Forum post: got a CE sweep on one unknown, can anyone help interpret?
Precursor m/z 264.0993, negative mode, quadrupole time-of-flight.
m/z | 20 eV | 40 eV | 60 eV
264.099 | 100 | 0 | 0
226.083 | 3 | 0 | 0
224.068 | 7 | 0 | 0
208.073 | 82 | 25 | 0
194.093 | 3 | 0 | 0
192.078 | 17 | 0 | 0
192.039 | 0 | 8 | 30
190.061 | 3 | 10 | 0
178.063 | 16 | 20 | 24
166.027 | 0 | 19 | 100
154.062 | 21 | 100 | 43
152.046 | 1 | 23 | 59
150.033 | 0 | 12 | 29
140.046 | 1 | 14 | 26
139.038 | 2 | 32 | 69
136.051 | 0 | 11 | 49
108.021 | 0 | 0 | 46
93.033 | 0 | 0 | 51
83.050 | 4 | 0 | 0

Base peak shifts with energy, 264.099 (C12H14N3O4-) first, then 166.027 (C6H4N3O3-) at the top of the ramp.
Question: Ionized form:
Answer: [M-H]-
Question: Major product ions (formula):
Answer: 208.073 C9H10N3O3-, 192.078 C9H10N3O2-, 178.063 C8H8N3O2-, 166.027 C6H4N3O3-, 154.062 C6H8N3O2-, 150.033 C6H4N3O2-, 140.046 C5H6N3O2-, 108.021 C4H2N3O-
Question: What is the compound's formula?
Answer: C12H15N3O4
Question: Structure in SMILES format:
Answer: C#CCOCCC(=O)Nc1cc(C(=O)OC)nn1C
